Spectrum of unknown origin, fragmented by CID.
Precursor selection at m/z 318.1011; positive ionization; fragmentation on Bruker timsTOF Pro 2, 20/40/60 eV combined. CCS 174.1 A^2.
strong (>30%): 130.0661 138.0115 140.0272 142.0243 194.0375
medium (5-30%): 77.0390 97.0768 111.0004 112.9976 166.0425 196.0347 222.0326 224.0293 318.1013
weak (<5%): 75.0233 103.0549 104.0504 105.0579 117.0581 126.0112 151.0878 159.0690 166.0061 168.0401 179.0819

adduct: [M+H-CH3OH]+
formula: C17H20ClN3O3
smiles: CCC(C)(OC)c1noc(C2CC(=O)N(c3ccccc3Cl)C2)n1
